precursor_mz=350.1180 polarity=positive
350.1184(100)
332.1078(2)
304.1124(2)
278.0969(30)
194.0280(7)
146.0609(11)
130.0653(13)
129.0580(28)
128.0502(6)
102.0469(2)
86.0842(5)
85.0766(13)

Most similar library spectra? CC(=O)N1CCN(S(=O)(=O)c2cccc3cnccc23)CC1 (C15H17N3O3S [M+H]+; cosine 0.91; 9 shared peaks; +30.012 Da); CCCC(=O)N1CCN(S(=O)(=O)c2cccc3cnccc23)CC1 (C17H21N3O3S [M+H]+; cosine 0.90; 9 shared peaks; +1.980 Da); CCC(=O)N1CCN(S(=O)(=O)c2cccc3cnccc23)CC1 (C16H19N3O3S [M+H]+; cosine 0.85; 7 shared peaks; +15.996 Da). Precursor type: [M+H]+. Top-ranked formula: C16H19N3O4S. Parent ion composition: C16H20N3O4S+. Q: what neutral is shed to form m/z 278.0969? C3H4O2. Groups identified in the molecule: amide; alcohol; sulfonamide; benzene ring; pyridine; piperazine. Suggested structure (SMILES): CC(O)C(=O)N1CCN(S(=O)(=O)c2cccc3cnccc23)CC1. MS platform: Bruker timsTOF Pro 2. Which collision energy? 20/40/60 eV combined. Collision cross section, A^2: 171.3.
